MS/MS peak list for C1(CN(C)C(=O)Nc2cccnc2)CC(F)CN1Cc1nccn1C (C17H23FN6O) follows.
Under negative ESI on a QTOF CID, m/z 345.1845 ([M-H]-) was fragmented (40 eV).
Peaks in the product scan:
{"msms": [
  {"mz": 81.0464, "intensity": 6, "ion": "C4H5N2-"},
  {"mz": 93.0461, "intensity": 100, "ion": "C5H5N2-"},
  {"mz": 119.0231, "intensity": 3},
  {"mz": 136.0868, "intensity": 3, "ion": "C7H10N3-"},
  {"mz": 162.0670, "intensity": 21, "ion": "C8H8N3O-"}
]}
CCS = 181.9
